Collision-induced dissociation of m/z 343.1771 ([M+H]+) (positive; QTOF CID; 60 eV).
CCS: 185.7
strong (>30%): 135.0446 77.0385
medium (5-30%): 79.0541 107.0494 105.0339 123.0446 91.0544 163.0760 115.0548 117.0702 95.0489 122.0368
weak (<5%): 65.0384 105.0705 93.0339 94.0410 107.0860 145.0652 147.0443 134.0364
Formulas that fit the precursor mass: C18H22N4O3 (+1.8 ppm), C13H28FN2O5P (-6.3 ppm), C18H25ClF2N2 (+7.0 ppm); 48 CHNOPSFCl formulas within 10 ppm. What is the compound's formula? C18H22N4O3. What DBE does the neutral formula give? 10. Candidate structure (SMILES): Cn1cc(N2CCN(Cc3cccc4c3OCCCO4)CC2=O)cn1. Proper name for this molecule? 4-[(3,4-dihydro-2H-1,5-benzodioxepin-6-yl)methyl]-1-(1-methyl-1H-pyrazol-4-yl)piperazin-2-one.
